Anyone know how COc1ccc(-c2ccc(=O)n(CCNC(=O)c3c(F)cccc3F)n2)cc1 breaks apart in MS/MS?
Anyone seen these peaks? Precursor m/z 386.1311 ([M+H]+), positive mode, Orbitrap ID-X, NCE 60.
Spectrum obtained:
141.0142	100	C7H3F2O+
184.0566	54	C9H8F2NO+
186.0785	5	C11H10N2O+
201.1021	3	C12H13N2O+
203.0813	11	C11H11N2O2+
212.0705	2	C13H10NO2+
214.0735	5	C12H10N2O2+
229.0971	19	C13H13N2O2+
